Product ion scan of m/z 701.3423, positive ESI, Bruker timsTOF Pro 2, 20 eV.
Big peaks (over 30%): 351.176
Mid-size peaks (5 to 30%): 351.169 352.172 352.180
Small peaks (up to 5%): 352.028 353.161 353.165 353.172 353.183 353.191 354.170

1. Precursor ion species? [2M+H]+
2. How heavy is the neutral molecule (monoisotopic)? 350.1664
3. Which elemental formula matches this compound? C18H26N2O3S
4. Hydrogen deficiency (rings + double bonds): 7
